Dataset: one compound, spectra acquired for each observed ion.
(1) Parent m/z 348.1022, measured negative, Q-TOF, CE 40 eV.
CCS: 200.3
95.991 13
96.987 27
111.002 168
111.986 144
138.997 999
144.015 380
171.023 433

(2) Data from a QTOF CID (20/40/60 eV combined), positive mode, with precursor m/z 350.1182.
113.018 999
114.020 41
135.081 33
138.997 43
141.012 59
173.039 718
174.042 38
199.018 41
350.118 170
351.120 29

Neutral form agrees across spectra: 349.1095 from 348.1022 as [M-H]-, 349.1109 from 350.1182 as [M+H]+.
{"formula": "C16H19N3O4S", "fragments": "from the [M-H]- precursor, 171.023 C6H7N2O2S-, 138.997 C5H3N2OS-, 111.986 C4H2NOS-, 111.002 C4H3N2S-", "smiles": "COC(=O)Cc1csc(NC(=O)NCCc2ccc(OC)cc2)n1"}
